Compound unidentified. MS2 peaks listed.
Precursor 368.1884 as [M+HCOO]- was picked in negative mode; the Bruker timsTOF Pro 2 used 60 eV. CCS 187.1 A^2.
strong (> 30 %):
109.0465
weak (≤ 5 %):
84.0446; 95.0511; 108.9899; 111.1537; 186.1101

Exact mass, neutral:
323.1897
What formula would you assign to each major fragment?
109.0465 C7H6F-
Suggest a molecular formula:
C18H26FNO3
Calculate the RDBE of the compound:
6
Can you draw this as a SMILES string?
CC(CC(=O)NC1(CCO)CCOCC1)Cc1cccc(F)c1
